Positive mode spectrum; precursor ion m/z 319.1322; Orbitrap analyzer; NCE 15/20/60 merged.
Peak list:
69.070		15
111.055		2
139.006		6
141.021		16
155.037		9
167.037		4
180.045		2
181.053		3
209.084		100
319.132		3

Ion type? [M+H]+
Which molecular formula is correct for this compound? C16H19ClN4O
Resolved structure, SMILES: C1(COc2ccc(C)nn2)CCN(c2ccncc2Cl)CC1
